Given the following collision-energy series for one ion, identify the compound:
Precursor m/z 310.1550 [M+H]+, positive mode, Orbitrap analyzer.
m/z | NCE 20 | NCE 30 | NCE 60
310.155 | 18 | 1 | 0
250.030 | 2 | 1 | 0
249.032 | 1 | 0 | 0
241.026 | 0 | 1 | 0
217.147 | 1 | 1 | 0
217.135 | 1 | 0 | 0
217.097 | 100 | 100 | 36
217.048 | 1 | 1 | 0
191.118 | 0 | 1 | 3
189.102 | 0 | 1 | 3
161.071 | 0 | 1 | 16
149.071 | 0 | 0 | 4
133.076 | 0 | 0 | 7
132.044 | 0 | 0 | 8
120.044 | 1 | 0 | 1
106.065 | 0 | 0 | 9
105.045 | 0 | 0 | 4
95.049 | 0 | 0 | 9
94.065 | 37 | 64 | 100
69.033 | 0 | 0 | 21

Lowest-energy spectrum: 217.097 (C12H13N2O2+) on top. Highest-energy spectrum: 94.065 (C6H8N+) on top.
- Predicted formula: C18H19N3O2
- Report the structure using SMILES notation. Cc1ccc(NC(=O)Nc2ccccc2)cc1N1CCCC1=O
